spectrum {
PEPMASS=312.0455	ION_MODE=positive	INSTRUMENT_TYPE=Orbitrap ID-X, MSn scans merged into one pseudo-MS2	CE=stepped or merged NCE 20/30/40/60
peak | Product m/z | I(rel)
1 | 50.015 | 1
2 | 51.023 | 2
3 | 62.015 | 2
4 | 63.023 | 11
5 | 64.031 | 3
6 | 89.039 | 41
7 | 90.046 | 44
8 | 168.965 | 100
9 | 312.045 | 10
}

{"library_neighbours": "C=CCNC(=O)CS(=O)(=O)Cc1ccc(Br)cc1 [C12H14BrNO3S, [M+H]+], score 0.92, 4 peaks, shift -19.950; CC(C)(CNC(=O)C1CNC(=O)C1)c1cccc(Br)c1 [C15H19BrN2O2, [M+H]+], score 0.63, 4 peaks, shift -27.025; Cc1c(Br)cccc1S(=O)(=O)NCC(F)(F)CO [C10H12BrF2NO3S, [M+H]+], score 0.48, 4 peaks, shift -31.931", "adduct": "[M+H]+", "formula": "C11H14BrN5O", "precursor_ion": "C11H15BrN5O+", "fragments": "168.965 C7H6Br+; 90.046 C7H6+; 89.039 C7H5+", "smiles": "Cn1nnc(C(O)CNCc2ccc(Br)cc2)n1"}
